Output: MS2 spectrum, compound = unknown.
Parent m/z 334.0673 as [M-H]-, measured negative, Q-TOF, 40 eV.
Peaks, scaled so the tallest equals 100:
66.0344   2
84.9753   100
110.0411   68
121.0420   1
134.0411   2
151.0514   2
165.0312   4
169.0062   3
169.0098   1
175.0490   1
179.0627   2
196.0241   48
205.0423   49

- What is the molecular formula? C15H14FN3O3S
- Putative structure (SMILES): C(=O)(Nc1cccc(F)c1)C1CSCN1C(=O)c1cc(C)no1
